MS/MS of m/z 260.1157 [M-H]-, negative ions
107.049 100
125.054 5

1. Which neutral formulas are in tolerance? C12H15N5O2 (+1.5 ppm), C7H18F3N5S (-2.0 ppm), C10H20N3O3P (-4.8 ppm), C11H20ClN3O2 (-5.5 ppm), C11H19NO6 (+6.7 ppm); 11 CHNOPSFCl formulas within 10 ppm
2. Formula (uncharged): C12H15N5O2
3. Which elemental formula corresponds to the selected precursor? C12H14N5O2-
4. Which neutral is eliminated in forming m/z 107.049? C5H7N5O
5. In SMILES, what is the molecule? Cc1ccc(OCCNC(=O)Cn2cnnn2)cc1
6. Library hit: N-[2-(4-methylphenoxy)ethyl]-2-(1H-1,2,3,4-tetrazol-1-yl)acetamide
7. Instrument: Bruker timsTOF Pro 2
8. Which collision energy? 20 eV
9. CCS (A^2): 184.6
